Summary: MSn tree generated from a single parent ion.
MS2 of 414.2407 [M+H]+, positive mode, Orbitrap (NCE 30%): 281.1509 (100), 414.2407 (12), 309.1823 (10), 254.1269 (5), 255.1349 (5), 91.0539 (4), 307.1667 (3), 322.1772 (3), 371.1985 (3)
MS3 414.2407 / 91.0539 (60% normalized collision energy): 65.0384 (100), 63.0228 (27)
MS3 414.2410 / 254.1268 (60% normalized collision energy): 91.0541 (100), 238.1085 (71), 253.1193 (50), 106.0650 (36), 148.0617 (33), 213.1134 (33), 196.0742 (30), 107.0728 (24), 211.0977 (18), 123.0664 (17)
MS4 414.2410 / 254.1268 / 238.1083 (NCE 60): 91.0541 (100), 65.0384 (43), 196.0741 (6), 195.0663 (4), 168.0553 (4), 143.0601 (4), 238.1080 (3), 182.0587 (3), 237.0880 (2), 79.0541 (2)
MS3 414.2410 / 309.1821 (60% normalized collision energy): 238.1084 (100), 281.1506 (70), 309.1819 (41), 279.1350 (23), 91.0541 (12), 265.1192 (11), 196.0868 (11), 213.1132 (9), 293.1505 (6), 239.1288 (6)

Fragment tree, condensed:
C24H28N7+, minus C17H21N7 gives C7H7+
C24H28N7+, minus C11H14N gives C13H14N6+, minus H2N gives C13H12N5+
C24H28N7+, minus C7H7N gives C17H21N6+
1. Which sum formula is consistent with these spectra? C24H27N7
2. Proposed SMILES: Cc1ccc(Nc2nc(N3CCN(Cc4ccccc4)CC3)nc3c2cnn3C)cc1
